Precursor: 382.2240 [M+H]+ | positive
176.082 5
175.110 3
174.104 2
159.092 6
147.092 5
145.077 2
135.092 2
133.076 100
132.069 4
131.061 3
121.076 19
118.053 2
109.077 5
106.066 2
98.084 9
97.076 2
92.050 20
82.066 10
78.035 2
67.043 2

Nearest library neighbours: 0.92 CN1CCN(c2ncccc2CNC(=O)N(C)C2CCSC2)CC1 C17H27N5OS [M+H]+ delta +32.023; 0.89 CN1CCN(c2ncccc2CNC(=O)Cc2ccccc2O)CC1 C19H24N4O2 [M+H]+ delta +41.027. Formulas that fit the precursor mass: C21H27N5O2 (+0.7 ppm), C18H28FN5O3 (-2.3 ppm), C13H28FN7O5 (+8.2 ppm); 36 CHNOPSFCl formulas within 10 ppm. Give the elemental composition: C21H27N5O2. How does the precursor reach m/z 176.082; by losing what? C12H18N2O. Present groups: alcohol; tertiary amine; urea; benzene ring; pyridine; piperazine. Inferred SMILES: c1ccc(CNC(=O)NC2c3ccccc3CC2O)c(N2CCN(C)CC2)n1. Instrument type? Bruker timsTOF Pro 2. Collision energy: 60 eV. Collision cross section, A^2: 192.2.
